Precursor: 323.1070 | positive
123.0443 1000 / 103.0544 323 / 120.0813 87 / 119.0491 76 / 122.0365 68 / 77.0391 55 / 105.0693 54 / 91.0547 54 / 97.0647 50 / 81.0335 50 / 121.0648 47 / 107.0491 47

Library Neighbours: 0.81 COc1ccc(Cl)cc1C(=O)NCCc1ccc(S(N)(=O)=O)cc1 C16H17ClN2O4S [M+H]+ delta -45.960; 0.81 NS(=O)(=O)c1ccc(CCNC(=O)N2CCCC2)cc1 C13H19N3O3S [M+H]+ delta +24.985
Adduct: [M+H]+
Formula: C15H18N2O4S
Fragments: 123.0443 C7H7O2+, 122.0365 C7H6O2+, 120.0813 C8H10N+, 103.0544 C8H7+, 77.0391 C6H5+
Diagnostic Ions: 91.0547 = benzyl/tropylium; 77.0391 = phenyl
Name: 2,5-dimethyl-N-[2-(4-sulfamoylphenyl)ethyl]furan-3-carboxamide
Smiles: Cc1cc(C(=O)NCCc2ccc(S(N)(=O)=O)cc2)c(C)o1
Instrument: Bruker timsTOF Pro 2
Collision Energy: 40 eV
Ccs: 169.9
